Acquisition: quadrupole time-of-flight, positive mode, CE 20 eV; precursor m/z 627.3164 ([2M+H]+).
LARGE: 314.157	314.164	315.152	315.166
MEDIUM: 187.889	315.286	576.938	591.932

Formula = C16H19N5O2
